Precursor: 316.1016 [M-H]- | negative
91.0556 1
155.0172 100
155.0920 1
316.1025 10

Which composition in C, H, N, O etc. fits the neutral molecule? C17H19NO3S
Fragment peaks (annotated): 155.0172 C7H7O2S-
Loss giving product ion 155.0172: C10H11NO
Groups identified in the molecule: amide; sulfone; benzene ring
Best-matching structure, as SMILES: Cc1ccc(S(=O)(=O)CCC(=O)Nc2ccccc2C)cc1
MS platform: Bruker timsTOF Pro 2
Collision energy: 20 eV
Collision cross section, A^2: 166.8
